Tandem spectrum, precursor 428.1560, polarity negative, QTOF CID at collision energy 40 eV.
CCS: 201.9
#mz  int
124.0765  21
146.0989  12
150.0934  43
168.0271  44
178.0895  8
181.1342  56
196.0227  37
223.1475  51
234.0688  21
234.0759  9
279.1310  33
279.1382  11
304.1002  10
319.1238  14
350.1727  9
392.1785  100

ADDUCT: [M+Cl]-
FORMULA: C20H25F2N3O3
PRECURSOR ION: C20H25ClF2N3O3-
FRAGMENTS: 392.1785 C20H24F2N3O3-; 279.1310 C15H17F2N2O-; 181.1342 C10H17N2O-; 168.0271 C8H4F2NO-; 124.0765 C7H10NO-
GROUPS: amide, secondary amine, benzene ring, piperidine, aryl fluoride
SMILES: CC(=O)NCC12CC(C(=O)NCc3cc(F)cc(F)c3)(C1)C1(CCNCC1)O2
